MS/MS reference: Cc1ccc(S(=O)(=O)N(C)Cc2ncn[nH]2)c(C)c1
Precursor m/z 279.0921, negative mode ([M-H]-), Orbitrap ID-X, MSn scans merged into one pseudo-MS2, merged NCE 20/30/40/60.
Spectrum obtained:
198.0592:100[C9H12NO2S-] 64.9701:39[HO2S-] 63.9624:33[O2S-] 93.9968:15[CH4NO2S-] 134.0976:12 92.9891:8[CH3NO2S-] 279.0918:8[C12H15N4O2S-] 47.9674:5[OS-] 91.9812:4[CH2NO2S-] 130.0663:2
